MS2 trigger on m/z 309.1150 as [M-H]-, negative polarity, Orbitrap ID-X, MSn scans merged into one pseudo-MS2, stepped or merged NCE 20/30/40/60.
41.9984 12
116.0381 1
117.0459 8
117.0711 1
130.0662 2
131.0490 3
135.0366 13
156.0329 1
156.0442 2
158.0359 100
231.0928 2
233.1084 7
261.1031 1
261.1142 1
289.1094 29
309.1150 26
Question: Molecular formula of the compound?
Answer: C17H15FN4O
Question: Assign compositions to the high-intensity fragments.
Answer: 289.1094 C17H13N4O-, 41.9984 CNO-
Question: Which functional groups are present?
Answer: aniline nitrogen, benzene ring, aryl fluoride
Question: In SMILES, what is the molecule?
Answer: Cc1ccc(Cc2n[nH]c(Nc3ccccc3F)nc2=O)cc1
